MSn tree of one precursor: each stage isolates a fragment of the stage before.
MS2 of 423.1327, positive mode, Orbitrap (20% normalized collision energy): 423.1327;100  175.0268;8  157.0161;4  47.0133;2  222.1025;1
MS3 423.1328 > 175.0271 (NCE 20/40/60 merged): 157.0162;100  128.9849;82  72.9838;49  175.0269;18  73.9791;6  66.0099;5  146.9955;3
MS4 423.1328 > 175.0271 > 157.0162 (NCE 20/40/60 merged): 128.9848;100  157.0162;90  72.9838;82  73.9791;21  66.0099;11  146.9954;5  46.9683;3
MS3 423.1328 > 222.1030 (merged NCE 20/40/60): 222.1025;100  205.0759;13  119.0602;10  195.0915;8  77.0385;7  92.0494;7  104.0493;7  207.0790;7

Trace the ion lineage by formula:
C21H20ClN6O2+ -(C7H8ClN3O2)-> C14H12N3+
Selected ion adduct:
[M+H]+
Formula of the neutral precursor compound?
C21H19ClN6O2
Report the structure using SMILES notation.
CCn1cc(Cl)c(C(=O)N2CCc3c(nc4cc(-c5ccccc5)[nH]n4c3=O)C2)n1
